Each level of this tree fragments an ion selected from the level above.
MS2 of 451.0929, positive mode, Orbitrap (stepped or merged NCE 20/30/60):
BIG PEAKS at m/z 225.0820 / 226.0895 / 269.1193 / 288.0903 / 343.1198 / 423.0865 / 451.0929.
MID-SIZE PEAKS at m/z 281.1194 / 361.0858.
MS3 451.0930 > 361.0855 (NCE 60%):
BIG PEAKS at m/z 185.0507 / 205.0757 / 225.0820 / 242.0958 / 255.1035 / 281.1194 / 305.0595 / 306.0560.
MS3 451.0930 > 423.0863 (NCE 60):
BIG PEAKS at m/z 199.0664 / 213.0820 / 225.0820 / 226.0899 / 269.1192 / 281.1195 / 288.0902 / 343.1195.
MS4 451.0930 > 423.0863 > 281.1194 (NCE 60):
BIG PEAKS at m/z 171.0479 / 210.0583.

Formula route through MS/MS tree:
C17H17FN6O6P+ -(N2)-> C17H17FN4O6P+
Precursor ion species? [M+H]+
Molecular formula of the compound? C17H16FN6O6P
State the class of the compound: Organoheterocyclic compounds > Pyridines and derivatives > Phenylpyridines
Molecule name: Tedizolid phosphate
Structure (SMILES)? Cn1nnc(-c2ccc(-c3ccc(N4CC(COP(=O)(O)O)OC4=O)cc3F)cn2)n1
